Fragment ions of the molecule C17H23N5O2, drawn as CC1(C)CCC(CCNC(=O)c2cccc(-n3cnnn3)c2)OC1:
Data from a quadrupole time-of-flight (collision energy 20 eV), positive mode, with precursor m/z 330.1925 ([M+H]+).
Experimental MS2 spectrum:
    81.071 ... 4 C6H9+
    123.118 ... 14 C9H15+
    145.040 ... 100
    162.067 ... 16
    174.067 ... 3
    272.176 ... 5
    284.176 ... 6
    302.188 ... 12
